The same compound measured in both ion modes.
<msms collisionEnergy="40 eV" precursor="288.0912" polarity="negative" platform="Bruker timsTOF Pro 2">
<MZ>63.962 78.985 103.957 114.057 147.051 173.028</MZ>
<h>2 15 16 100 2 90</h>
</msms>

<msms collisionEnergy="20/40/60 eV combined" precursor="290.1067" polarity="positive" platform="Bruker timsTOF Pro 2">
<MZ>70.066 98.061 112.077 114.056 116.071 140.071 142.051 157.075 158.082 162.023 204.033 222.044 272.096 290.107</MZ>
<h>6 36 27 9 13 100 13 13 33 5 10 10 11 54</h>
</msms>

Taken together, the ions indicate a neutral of 289.0985 from 288.0912 as [M-H]-, 289.0994 from 290.1067 as [M+H]+.
Molecular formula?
C12H19NO5S
Fragment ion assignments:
from the [M-H]- precursor, 173.028 C7H9O3S-, 114.057 C5H8NO2-, 103.957 C2O3S-, 78.985 CH3O2S-
Tentative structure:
O=C(O)C1CCN(C(=O)CS(=O)(=O)C2CCCC2)C1
